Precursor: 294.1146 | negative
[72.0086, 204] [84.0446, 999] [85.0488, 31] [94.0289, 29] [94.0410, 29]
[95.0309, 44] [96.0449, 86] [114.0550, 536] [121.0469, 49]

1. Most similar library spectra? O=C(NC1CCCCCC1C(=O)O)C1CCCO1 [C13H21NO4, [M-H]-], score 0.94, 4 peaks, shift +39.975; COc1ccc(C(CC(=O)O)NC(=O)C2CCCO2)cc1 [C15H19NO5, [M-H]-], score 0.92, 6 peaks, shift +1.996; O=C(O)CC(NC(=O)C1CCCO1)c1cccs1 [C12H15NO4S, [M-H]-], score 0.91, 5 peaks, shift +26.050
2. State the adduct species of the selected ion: [M-H]-
3. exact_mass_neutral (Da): 295.1220
4. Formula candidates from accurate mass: C15H18FNO4 (-0.4 ppm), C8H18FN7O2S (-2.7 ppm), C13H26ClNS2 (+8.0 ppm); 26 CHNOPSFCl formulas within 10 ppm
5. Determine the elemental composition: C15H18FNO4
6. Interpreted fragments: 121.0469 C8H6F-, 114.0550 C5H8NO2-, 96.0449 C5H6NO-, 95.0309 C6H4F-, 84.0446 C4H6NO-, 72.0086 C2H2NO2-
7. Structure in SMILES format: O=C(O)C(CNC(=O)C1CCCO1)Cc1cccc(F)c1
8. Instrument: Bruker timsTOF Pro 2
9. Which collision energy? 60 eV
10. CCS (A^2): 180.8
